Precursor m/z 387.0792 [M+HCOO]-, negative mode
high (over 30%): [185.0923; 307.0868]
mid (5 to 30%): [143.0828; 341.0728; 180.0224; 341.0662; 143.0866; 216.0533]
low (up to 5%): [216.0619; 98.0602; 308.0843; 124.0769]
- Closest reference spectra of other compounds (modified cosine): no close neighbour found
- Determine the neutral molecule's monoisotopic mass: 342.0805
- Composition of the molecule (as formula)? C15H19ClN2O3S
- Formula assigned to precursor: C16H20ClN2O5S-
- Fragmentation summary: 341.0728 C15H18ClN2O3S-, 216.0619 C10H15ClNS-, 185.0923 C8H13N2O3-, 143.0828 C6H11N2O2-, 98.0602 C5H8NO-
- Connectivity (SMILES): Clc1ccc(CSCC(=O)N2CCC(O)(C(N)=O)CC2)cc1
- Instrument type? Bruker timsTOF Pro 2
- CE: 20/40 eV combined
- Collision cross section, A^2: 190.4
